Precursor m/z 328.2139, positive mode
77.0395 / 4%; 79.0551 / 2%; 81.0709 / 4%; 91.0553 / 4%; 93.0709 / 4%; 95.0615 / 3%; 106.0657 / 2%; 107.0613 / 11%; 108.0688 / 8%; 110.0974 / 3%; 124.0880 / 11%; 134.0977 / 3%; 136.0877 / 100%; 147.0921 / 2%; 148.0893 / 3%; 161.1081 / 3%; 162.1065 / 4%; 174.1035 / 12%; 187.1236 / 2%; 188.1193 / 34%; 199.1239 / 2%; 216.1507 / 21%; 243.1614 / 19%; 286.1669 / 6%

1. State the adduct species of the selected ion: [M+H]+
2. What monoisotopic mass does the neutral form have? 327.2059
3. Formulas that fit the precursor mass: C18H25N5O (+2.2 ppm), C17H30ClN3O (-3.4 ppm), C18H33NS2 (+3.6 ppm), C13H25F4N5 (+6.2 ppm), C15H31F2NO2S (+6.9 ppm); 17 CHNOPSFCl formulas within 10 ppm
4. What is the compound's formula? C18H25N5O
5. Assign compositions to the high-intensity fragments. 216.1507 C13H18N3+; 188.1193 C11H14N3+; 136.0877 C7H10N3+
6. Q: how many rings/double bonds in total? 9
7. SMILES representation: c1(C)nc(C)cc(N2CC3CCCC3(c3nc(C(C)C)no3)C2)n1
8. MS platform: Bruker timsTOF Pro 2
9. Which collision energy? 60 eV
10. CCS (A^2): 186.5
